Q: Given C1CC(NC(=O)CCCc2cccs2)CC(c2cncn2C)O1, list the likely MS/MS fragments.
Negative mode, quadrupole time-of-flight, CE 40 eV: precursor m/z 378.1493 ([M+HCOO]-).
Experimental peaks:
mass	rel_int	annotation
125.036	59
162.011	284
164.011	200
174.104	60	C10H12N3-
192.115	716	C10H14N3O-
222.125	999	C11H16N3O2-
332.144	247	C17H22N3O2S-
332.158	50
CCS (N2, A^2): 193.1
